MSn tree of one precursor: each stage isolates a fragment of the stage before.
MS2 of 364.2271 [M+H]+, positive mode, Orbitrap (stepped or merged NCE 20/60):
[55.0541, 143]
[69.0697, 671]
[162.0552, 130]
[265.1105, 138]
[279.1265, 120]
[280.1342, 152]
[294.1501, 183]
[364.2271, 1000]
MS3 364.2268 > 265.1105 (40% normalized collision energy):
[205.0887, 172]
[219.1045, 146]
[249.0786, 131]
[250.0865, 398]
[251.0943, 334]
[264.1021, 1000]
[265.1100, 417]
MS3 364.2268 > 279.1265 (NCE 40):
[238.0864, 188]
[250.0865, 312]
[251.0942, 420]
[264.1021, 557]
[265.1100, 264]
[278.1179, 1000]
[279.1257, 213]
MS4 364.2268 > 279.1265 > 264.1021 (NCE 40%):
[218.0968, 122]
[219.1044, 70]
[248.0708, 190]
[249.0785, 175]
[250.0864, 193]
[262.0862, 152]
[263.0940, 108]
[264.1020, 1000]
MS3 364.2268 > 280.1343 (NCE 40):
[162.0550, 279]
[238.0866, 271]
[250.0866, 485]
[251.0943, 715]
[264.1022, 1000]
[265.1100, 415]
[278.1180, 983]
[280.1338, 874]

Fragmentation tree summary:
C24H30NO2+ -(C7H15)-> C17H15NO2+
C24H30NO2+ -(C6H13)-> C18H17NO2+ -(CH3)-> C17H14NO2+
C24H30NO2+ -(C6H12)-> C18H18NO2+
What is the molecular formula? C24H29NO2. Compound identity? 6-(1-(5,6,7,8-Tetrahydro-3,5,5,8,8-pentamethyl-2-naphthalenyl)cyclopropyl)-3-pyridinecarboxylic acid. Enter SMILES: Cc1cc2c(cc1C1(c3ccc(C(=O)O)cn3)CC1)C(C)(C)CCC2(C)C.
